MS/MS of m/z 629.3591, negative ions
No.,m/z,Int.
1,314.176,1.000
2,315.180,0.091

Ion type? [2M-H]-
Write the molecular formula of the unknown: C19H25NO3
double_bond_equivalents: 8
Instrument: Bruker timsTOF Pro 2
Collision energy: 20 eV
CCS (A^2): 260.6
